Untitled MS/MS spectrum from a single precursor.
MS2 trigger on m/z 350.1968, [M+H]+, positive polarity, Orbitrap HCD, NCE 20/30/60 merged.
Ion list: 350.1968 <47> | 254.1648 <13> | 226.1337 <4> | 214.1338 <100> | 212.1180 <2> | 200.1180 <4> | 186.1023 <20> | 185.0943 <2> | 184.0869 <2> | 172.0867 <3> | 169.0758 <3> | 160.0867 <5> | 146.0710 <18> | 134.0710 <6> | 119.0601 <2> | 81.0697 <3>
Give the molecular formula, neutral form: C20H23N5O
Candidate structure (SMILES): C1(c2ccc(OCC3CCN(c4nc5ccccc5[nH]4)CC3)nn2)CC1
